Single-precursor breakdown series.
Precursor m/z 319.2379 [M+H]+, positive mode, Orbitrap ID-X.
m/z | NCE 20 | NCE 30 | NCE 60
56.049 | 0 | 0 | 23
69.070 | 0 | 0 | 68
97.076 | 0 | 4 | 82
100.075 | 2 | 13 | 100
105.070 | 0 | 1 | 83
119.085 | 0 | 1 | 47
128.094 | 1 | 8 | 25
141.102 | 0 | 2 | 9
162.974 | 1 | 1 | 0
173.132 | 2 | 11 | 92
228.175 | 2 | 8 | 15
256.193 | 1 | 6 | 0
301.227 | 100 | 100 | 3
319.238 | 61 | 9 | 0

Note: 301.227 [C19H29N2O+] is the top peak at low CE, replaced by 100.075 [C5H10NO+] once the energy is high.
Empirical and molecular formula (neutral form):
C19H30N2O2
Structure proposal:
OCCN1CCN(CC(O)c2ccc(C3CCCC3)cc2)CC1
